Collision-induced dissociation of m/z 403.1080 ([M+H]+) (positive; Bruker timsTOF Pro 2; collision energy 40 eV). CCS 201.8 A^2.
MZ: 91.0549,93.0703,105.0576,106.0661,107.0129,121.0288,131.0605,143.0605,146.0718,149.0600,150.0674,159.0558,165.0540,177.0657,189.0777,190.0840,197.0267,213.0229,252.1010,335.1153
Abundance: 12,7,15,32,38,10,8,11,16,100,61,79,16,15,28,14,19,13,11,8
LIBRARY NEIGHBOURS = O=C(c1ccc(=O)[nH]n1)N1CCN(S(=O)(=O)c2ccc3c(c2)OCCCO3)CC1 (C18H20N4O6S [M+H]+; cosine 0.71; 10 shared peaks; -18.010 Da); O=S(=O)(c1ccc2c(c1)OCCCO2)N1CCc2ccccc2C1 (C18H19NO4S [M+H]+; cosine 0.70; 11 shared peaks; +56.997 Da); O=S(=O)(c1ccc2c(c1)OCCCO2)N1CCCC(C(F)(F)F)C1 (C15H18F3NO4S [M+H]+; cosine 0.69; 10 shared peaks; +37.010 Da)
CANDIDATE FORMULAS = C19H20ClN4O2P (-1.3 ppm), C18H18N4O5S (+2.3 ppm), C16H20F2N4O2S2 (+2.9 ppm); 210 CHNOPSFCl formulas within 10 ppm
FORMULA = C18H18N4O5S
SMILES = n1(-c2cccc(NS(=O)(=O)c3ccc4c(c3)OCCCO4)c2C)cn[nH]c1=O
